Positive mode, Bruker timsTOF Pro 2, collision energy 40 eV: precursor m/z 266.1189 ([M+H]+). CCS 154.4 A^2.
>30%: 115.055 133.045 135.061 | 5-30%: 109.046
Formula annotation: C14H16FNO3
What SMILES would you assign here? CCN(CC(=O)O)C(=O)C1(c2ccccc2F)CC1
